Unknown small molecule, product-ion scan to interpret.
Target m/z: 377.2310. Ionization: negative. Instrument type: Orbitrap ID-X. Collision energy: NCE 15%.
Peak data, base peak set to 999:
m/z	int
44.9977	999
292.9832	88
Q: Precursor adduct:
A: [M+HCOO]-
Q: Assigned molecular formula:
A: C17H28N6O
Q: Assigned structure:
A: CN1CCN(C(=O)NCc2ccnc(N3CCN(C)CC3)c2)CC1
